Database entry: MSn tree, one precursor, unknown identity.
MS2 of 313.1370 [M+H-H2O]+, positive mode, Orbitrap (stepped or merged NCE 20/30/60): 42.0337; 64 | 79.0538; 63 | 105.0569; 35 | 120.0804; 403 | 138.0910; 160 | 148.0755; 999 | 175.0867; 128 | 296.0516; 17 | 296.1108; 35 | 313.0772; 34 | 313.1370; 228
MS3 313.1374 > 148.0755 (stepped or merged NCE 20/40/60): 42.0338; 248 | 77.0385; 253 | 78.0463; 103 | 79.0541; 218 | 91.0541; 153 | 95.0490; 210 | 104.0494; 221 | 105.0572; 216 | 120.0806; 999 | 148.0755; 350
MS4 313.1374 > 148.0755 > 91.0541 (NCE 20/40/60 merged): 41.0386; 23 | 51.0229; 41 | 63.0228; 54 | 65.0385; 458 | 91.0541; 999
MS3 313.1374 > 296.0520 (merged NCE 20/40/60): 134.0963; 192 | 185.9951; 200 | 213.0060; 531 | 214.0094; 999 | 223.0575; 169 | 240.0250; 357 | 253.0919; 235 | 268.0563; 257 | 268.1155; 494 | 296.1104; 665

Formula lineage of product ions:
C18H21N2OS+ -(C9H11NS)-> C9H10NO+ -(C2H3NO)-> C7H7+
Formula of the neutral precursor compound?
C18H22N2O2S
Resolved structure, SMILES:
CN(C)c1cccc(C(=O)NCC2(O)CCCc3sccc32)c1
